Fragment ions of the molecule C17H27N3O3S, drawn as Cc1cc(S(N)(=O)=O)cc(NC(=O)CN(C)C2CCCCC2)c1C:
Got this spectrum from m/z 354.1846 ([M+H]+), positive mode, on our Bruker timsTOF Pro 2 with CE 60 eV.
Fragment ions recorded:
>30% at m/z 219.059 189.102 161.108 147.092 83.085.
5-30% at m/z 201.070 190.110 176.095 175.085 164.054 146.085 136.077 134.097 126.128 122.098 121.088 120.081 117.057 106.065 105.070.
